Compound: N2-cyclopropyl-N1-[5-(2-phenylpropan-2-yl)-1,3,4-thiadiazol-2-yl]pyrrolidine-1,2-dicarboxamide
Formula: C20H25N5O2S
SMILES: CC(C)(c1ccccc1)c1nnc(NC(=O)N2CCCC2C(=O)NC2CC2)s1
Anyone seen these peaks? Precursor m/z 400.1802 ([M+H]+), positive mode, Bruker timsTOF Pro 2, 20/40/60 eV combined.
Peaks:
70.065 (39%) "C4H8N+", 91.055 (10%), 119.086 (18%) "C9H11+", 127.992 (7%) "C3H2N3OS+"
155.119 (100%) "C8H15N2O+", 246.070 (26%) "C12H12N3OS+", 248.068 (2%), 343.123 (3%) "C17H19N4O2S+"
Collision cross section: 203.0
